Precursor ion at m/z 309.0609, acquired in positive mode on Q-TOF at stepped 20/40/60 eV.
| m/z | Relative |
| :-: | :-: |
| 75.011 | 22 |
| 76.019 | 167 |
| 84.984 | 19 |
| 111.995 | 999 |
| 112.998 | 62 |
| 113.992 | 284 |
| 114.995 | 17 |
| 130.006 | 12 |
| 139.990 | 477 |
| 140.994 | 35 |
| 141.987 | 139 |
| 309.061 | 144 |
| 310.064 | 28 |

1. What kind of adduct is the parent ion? [M+H]+
2. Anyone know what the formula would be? C15H11ClF2N2O
3. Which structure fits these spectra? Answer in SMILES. O=C(c1ccc(Cl)cn1)N1CCCc2c(F)cc(F)cc21
